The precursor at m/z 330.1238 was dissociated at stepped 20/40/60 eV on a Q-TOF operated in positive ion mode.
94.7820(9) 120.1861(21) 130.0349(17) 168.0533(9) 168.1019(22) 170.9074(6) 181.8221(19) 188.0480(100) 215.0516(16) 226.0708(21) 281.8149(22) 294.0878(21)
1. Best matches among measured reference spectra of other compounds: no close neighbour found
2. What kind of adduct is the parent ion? [M+H]+
3. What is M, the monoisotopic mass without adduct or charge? 329.1176
4. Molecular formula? C17H16FN3O3
5. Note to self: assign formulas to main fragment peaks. 294.0878 C16H12N3O3+
6. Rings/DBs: 11
7. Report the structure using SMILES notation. NC(=O)c1ccc(C(=O)N2CCC(Oc3cccc(F)c3)C2)cn1
8. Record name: 5-[3-(3-fluorophenoxy)pyrrolidine-1-carbonyl]pyridine-2-carboxamide
